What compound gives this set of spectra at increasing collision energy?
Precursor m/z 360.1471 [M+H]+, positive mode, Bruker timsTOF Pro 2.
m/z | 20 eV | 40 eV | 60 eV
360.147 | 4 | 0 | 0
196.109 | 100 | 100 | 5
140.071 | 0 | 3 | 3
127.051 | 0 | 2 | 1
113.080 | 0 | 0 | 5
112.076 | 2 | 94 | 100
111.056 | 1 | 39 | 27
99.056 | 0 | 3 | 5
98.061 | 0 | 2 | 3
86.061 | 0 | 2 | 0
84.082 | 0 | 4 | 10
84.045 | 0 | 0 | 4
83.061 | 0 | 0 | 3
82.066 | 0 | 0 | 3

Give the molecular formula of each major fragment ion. 112.076 C6H10NO+. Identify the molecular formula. C17H18FN5O3. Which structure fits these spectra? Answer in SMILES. Cc1nnc(C2CN(Cc3nc(-c4ccccc4F)no3)CC(C)O2)o1.
